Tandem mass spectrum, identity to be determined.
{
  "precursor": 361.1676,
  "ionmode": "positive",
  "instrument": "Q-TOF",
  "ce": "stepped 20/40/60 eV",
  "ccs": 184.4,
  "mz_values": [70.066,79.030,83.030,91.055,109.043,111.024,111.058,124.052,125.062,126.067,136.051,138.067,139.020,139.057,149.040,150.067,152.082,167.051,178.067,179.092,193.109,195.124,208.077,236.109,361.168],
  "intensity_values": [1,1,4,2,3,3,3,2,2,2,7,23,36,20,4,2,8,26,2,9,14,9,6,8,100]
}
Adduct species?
[M+H]+
Composition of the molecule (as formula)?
C18H21FN4O3
Proposed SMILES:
CCOc1c(F)cccc1C(=O)N1CCN(c2cc(OC)ncn2)CC1
